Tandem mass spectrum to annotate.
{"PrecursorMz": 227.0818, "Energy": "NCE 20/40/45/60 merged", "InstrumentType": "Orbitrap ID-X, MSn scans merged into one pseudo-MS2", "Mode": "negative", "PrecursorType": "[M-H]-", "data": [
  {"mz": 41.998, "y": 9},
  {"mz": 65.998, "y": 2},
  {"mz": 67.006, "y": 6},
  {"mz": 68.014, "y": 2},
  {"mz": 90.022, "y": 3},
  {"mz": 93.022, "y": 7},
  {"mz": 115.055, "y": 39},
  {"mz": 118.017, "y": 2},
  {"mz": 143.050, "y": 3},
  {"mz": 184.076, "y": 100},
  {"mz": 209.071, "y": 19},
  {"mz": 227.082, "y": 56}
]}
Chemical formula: C13H12N2O2. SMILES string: NC(=O)c1c[nH]c(Cc2ccccc2)cc1=O. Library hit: Aspernigrin A. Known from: Aspergillus niger.
